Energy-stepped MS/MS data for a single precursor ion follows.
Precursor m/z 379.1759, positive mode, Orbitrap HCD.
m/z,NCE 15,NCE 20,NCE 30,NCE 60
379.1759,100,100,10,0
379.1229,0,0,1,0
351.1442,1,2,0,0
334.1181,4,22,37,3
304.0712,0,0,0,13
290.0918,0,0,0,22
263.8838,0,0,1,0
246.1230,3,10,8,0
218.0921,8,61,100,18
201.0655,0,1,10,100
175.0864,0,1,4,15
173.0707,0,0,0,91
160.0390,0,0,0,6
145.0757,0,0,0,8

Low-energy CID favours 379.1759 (C21H23N4O3+), whereas high-energy CID favours 201.0655 (C11H9N2O2+).
- Fragmented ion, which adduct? [M+H]+
- Can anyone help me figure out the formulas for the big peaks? 334.1181 C19H16N3O3+; 246.1230 C13H16N3O2+; 218.0921 C11H12N3O2+; 201.0655 C11H9N2O2+; 173.0707 C10H9N2O+
- Proposed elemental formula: C21H22N4O3
- Write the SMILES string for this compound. CCOc1ncc(C)c2c1C(c1ccc(C#N)cc1OC)C(C(N)=O)=C(C)N2
- Substance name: Finerenone
